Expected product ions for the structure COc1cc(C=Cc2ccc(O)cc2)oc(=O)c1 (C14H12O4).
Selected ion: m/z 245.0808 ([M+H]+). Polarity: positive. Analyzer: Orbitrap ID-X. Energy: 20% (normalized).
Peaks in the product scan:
245.081(1.00)[C14H13O4+] 217.086(0.36)[C13H13O3+] 147.044(0.18) 185.059(0.06)[C12H9O2+] 195.044(0.05)[C13H7O2+] 199.075(0.04)[C13H11O2+] 157.065(0.03) 202.062(0.03)[C12H10O3+] 189.091(0.03) 213.054(0.02)[C13H9O3+]
